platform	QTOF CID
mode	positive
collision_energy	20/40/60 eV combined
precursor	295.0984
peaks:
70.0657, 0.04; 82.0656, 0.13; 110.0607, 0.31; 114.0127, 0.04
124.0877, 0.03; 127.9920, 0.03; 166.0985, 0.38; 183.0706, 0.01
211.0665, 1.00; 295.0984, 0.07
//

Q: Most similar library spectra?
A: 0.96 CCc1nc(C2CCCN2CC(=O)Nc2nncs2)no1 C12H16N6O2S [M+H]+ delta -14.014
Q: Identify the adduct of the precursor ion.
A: [M+H]+
Q: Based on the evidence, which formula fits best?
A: C11H14N6O2S
Q: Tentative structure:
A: Cc1nc(C2CCCN2CC(=O)Nc2nncs2)no1
Q: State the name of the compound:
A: 2-[2-(5-methyl-1,2,4-oxadiazol-3-yl)pyrrolidin-1-yl]-N-(1,3,4-thiadiazol-2-yl)acetamide
